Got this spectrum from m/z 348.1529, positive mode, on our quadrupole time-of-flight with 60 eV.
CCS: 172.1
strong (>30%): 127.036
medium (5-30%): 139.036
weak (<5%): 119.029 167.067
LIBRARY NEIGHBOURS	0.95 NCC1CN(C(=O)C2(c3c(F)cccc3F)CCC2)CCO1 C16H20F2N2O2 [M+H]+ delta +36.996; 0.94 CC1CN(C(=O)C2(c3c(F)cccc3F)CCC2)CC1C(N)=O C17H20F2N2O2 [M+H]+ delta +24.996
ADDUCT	[M+H]+
FORMULA	C18H19F2N3O2
FRAGMENTS	139.036 C8H5F2+; 127.036 C7H5F2+
SMILES	O=C(NC1CC(O)C1n1cccn1)C1(c2c(F)cccc2F)CCC1
